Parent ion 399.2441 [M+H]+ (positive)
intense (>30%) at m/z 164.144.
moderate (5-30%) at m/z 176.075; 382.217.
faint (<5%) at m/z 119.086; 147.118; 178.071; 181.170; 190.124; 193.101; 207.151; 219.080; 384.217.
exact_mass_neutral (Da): 398.2352
Top-ranked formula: C19H34N4O3S
Fragment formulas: 382.217 C19H32N3O3S+; 176.075 C7H14NO2S+; 164.144 C11H18N+
Identify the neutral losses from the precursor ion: H3N (ammonia) to 382.217
Tentative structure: O=C(NCC1CCN(S(C)(=O)=O)CC1)NCC1(N)C2CC3CC(C2)CC1C3
Instrument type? Bruker timsTOF Pro 2
Energy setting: 40 eV
CCS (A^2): 189.2
